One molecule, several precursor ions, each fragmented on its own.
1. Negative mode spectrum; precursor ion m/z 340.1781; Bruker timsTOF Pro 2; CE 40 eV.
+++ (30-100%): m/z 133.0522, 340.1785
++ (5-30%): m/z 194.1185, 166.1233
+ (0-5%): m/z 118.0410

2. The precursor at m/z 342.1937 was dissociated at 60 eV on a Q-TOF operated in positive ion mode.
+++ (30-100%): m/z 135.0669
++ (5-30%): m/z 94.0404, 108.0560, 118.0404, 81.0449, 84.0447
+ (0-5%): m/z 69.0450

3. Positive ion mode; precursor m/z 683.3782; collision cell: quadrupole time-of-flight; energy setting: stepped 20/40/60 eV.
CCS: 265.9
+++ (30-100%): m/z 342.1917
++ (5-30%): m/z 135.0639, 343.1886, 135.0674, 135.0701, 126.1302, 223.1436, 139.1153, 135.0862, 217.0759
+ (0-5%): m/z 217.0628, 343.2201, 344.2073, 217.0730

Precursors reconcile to 341.1854 from 340.1781 as [M-H]-; 341.1864 from 342.1937 as [M+H]+; 341.1855 from 683.3782 as [2M+H]+.
formula	C18H23N5O2
fragments	from the [M-H]- precursor, 194.1185 C11H16NO2-; 166.1233 C10H16NO-; 133.0522 C6H5N4-; 118.0410 C6H4N3-
smiles	O=C(Nc1ccnc2ccnn12)C1CC(=O)N(C2CCCCCC2)C1
